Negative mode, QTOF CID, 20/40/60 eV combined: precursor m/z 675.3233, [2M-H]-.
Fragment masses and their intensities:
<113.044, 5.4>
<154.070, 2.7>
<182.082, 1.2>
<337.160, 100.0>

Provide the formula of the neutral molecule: C17H26N2O3S
Tentative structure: Cc1nc(CC(C)C)c(C(=O)N2CCC(CCC(=O)O)CC2)s1
